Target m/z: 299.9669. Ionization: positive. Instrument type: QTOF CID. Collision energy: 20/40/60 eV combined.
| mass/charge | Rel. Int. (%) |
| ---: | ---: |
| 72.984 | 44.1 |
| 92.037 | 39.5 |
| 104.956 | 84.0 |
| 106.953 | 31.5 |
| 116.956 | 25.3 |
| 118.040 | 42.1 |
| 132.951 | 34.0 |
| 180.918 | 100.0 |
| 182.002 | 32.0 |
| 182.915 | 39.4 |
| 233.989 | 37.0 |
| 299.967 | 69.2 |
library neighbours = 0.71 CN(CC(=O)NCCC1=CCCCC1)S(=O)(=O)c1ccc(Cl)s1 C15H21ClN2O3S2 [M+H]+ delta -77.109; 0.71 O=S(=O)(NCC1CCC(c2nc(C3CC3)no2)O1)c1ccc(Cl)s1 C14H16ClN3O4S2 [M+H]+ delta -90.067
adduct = [M+H]+
neutral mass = 298.9590
candidate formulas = C10H6ClN3O2S2 (+2.1 ppm), C8H2FN5O3S2 (+4.4 ppm), C6H12Cl2FNO3S2 (-7.8 ppm); 42 CHNOPSFCl formulas within 10 ppm
formula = C10H6ClN3O2S2
precursor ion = C10H7ClN3O2S2+
smiles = Clc1ccc(S(=O)(=O)Nc2cc(C#N)ccn2)s1
